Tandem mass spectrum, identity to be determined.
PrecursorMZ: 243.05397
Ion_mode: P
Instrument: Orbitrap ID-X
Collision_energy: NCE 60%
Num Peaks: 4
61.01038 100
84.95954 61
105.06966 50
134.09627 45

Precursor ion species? [M+Na]+
What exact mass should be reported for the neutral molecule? 220.0648
Identify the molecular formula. C11H9FN2O2
What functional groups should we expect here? carboxylic acid, benzene ring, pyrazole, aryl fluoride
What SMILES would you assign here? Cc1cc(C(=O)O)nn1-c1ccc(F)cc1
